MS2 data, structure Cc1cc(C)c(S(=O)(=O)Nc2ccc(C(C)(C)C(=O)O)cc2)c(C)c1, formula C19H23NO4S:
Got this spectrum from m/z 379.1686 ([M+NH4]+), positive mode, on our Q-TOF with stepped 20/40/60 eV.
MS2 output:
94.0650|26 <C6H8N+>
106.0653|80
119.0821|57
134.0969|999 <C9H12N+>
179.0947|279 <C10H13NO2+>
CCS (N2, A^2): 191.5
